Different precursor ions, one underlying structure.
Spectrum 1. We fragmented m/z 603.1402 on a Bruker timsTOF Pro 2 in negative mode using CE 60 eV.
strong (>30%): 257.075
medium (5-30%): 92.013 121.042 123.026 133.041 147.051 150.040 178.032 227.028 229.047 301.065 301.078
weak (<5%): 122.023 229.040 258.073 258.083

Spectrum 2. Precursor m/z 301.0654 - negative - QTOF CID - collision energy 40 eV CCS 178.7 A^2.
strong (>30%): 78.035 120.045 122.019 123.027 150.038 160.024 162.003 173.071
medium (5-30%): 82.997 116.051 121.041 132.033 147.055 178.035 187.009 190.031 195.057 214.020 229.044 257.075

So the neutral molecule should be 302.0737 from 603.1402 as [2M-H]-; 302.0727 from 301.0654 as [M-H]-.
Molecular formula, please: C15H14N2O3S. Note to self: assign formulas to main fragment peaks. from the [M-H]- precursor, 160.024 C9H6NS-; 150.038 C8H8NS-; 123.027 C7H7S-; 122.019 C7H6S-; 78.035 C5H4N-. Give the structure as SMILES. O=C(O)c1ccc(C(=O)N2CCCC2c2ccsc2)cn1.
